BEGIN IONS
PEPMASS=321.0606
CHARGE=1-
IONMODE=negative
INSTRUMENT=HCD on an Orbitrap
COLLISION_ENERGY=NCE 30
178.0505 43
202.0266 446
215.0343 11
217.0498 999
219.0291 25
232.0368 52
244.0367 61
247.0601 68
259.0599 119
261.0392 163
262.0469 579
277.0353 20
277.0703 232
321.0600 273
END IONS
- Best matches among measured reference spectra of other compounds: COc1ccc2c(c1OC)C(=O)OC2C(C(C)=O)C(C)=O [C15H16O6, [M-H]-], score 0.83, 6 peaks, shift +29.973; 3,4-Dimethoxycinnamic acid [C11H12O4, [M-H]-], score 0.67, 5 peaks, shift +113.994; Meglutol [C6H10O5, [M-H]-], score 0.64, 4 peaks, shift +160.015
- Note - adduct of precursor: [M-H]-
- Monoisotopic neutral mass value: 322.0689
- Which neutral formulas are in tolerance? C9H15N4O7P (+0.1 ppm), C10H21Cl2FN2O2S (-1.9 ppm), C9H10ClF3N8 (+3.0 ppm), C15H14O8 (-3.1 ppm); 41 CHNOPSFCl formulas within 5 ppm
- Which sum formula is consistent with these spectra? C15H14O8
- Neutral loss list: CO2 (carbon dioxide) to 277.0703
- Write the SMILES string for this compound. c1(C(=O)OC)c(O)c(O)cc2oc3c(c(=O)c12)COC(C)(O)C3
- Molecule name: methyl 3,7,8-trihydroxy-3-methyl-10-oxo-1,4-dihydropyrano[4,3-b]chromene-9-carboxylate
